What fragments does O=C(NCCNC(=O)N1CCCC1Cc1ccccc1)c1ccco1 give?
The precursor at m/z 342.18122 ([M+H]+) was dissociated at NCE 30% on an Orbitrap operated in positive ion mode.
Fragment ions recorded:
91.05434	3	C7H7+
95.01281	37	C5H3O2+
137.07109	8	C7H9N2O+
138.05515	3	C7H8NO2+
162.12788	86	C11H16N+
170.09680	3	C12H12N+
181.06109	21	C8H9N2O3+
188.10725	100	C12H14NO+
